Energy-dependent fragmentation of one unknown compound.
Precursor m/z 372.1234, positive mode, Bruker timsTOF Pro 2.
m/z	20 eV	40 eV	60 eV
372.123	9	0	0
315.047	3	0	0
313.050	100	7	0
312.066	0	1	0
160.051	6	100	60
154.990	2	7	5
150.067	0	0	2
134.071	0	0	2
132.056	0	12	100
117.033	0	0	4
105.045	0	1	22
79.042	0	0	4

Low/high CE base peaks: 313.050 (C15H10ClN4O2+) / 132.056 (C7H6N3+).
Ion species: [M+H]+
Base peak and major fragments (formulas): 313.050 C15H10ClN4O2+; 160.051 C8H6N3O+; 132.056 C7H6N3+
Elemental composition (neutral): C18H18ClN5O2
Molecular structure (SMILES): c12cnn(C)c1cc(C(=O)Nc1ccc(C(=O)NCCC)c(Cl)c1)cn2
